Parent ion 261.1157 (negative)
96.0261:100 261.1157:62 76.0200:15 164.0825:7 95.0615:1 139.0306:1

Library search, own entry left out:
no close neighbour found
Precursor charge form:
[M-H]-
Candidate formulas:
C13H15FN4O (0.0 ppm), C13H18N4S (-8.5 ppm), C15H18O4 (+9.4 ppm); 16 CHNOPSFCl formulas within 10 ppm
Anyone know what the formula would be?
C13H15FN4O
Which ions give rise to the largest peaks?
164.0825 C8H10N3O-; 96.0261 C5H3FN-
Give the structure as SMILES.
N(C(=O)c1cncc(F)c1)C(C)c1cnn(CC)c1
Instrument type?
Bruker timsTOF Pro 2
Energy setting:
stepped 20/40/60 eV
Collision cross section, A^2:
163.7
